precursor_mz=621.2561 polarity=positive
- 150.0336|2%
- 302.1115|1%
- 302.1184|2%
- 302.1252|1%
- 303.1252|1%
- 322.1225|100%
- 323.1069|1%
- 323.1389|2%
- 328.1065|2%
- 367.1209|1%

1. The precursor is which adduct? [2M+Na]+
2. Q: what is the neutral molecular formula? C15H19F2NO3
3. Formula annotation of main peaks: 322.1225 C15H19F2NNaO3+
4. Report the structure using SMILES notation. C12C(CCC1(F)F)C2C(=O)NC1C2CCC(C2)C1C(=O)O
5. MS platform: Bruker timsTOF Pro 2
6. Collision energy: 40 eV
7. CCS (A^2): 246.3
